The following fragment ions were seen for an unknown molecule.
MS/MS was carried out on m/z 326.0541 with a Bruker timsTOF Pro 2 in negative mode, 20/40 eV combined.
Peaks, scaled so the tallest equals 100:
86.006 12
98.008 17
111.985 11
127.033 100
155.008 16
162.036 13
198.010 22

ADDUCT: [M-H]-
FORMULA: C14H15ClFN3OS
SMILES: Cc1ncc(CNC(=O)NC(C)c2ccc(F)cc2Cl)s1
NAME: 1-[1-(2-chloro-4-fluorophenyl)ethyl]-3-[(2-methyl-1,3-thiazol-5-yl)methyl]urea
